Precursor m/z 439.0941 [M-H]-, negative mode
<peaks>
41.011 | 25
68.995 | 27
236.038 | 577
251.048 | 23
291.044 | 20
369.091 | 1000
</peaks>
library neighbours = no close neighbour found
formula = C20H19F3N2O4S
rdbe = 11
smiles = O=C1CCc2cc(S(=O)(=O)NCC(O)(c3ccccc3)C(F)(F)F)cc3c2N1CC3
instrument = Orbitrap ID-X
collision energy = NCE 30%
